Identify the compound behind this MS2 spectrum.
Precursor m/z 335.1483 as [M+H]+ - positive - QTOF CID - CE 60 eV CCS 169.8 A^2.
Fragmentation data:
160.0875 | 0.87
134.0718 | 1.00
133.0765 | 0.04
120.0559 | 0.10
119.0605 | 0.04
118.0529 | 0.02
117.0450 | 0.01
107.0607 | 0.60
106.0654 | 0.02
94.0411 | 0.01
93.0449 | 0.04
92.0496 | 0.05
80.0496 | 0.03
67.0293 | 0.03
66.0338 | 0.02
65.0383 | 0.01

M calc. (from [M+H]+): 335.1483 - 1.0073 = 334.1410 Da
57 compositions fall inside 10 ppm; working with C17H17F3N4 (+1.5 ppm; RDBE 10).
What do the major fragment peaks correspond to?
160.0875 C9H10N3+, loss of C8H8F3N
134.0718 C7H8N3+, loss of C10H10F3N
92.0496 C6H6N+, loss of C11H12F3N3
Result: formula C17H17F3N4, SMILES Cc1cc(C)n2cc(CNc3cccc(CC(F)(F)F)c3)nc2n1
